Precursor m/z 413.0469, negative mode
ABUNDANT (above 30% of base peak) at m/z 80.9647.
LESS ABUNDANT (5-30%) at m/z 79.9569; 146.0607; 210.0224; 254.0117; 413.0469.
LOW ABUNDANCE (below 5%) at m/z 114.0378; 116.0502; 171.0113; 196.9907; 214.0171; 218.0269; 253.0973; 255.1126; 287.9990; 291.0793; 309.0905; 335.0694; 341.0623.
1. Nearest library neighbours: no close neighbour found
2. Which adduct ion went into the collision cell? [M-H]-
3. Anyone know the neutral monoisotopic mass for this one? 414.0555
4. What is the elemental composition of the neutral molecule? C16H18N2O7S2
5. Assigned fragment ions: 146.0607 C9H8NO-; 80.9647 HO3S-; 79.9569 O3S-
6. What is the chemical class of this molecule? Amino acids, peptides, and analogues
7. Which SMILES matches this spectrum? C1(C(=O)O)N2C(=O)C(NC(=O)C(c3ccccc3)S(=O)(=O)O)C2SC1(C)C
8. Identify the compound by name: Sulbenicillin
9. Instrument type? Orbitrap ID-X
10. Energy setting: NCE 30
